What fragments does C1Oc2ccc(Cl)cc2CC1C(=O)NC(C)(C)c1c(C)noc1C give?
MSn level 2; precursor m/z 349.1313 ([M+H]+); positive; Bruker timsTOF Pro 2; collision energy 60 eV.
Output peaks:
m/z|RA [%]
77.039|15
79.055|6
80.050|21
81.058|20
94.066|12
95.073|5
96.081|100
103.055|21
132.057|9
138.092|6
139.031|15
167.026|6
